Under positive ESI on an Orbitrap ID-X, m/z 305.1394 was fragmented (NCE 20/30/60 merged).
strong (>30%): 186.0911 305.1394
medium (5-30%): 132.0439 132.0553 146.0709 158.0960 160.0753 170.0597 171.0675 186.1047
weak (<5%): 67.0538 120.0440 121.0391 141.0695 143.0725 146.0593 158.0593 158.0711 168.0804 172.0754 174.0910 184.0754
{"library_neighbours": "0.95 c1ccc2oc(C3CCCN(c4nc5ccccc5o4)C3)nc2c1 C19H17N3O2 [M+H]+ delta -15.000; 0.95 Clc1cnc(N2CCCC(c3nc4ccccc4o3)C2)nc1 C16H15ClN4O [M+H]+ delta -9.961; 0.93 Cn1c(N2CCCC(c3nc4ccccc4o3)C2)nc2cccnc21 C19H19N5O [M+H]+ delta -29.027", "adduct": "[M+H]+", "formula": "C18H16N4O", "precursor_ion": "C18H17N4O+", "fragments": "186.0911 C12H12NO+; 170.0597 C11H8NO+; 160.0753 C10H10NO+; 158.0960 C11H12N+; 146.0709 C8H8N3+", "groups": "nitrile; benzene ring; pyridine; piperidine", "smiles": "N#Cc1ccc(N2CCCC(c3nc4ccccc4o3)C2)nc1", "name": "6-[3-(1,3-Benzoxazol-2-yl)piperidin-1-yl]pyridine-3-carbonitrile"}
